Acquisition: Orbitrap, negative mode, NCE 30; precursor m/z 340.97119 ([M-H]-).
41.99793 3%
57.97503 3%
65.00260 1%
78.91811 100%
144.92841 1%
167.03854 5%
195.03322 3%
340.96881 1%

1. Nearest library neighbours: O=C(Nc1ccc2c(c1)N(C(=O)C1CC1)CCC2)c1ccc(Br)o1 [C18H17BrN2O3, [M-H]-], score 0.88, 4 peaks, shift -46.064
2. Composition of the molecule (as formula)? C11H11BrN4O2S
3. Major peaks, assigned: 41.99793 CNO-
4. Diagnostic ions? 41.99793 = cyanate
5. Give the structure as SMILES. Cc1nnc(N2CC(NC(=O)c3ccc(Br)o3)C2)s1
